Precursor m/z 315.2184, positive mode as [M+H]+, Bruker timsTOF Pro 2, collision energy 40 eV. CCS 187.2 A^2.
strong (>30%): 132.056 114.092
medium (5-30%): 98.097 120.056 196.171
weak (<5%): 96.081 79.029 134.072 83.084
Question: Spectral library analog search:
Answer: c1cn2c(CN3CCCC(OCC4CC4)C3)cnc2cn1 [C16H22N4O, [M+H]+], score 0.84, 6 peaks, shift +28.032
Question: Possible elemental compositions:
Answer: C18H26N4O (+1.5 ppm), C8H24F2N10O (+2.7 ppm), C18H34S2 (+3.0 ppm), C12H28F2N4O3 (-5.8 ppm), C11H23FN10 (+6.4 ppm); 13 CHNOPSFCl formulas within 10 ppm
Question: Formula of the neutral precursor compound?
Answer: C18H26N4O
Question: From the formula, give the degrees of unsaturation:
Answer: 8
Question: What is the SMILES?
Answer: c1cn2c(CN3CCC(OC4CCCCC4)CC3)cnc2cn1
